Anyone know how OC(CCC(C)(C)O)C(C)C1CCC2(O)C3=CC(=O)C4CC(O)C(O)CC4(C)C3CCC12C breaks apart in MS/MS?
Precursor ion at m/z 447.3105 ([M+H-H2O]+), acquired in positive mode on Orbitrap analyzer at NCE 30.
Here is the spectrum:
mz: [81.070,99.080,109.101,127.111,267.175,285.185,301.180,302.189,303.196,331.227,355.228,411.290,429.302]
int: [37,67,72,7,8,28,65,13,100,35,9,34,38]
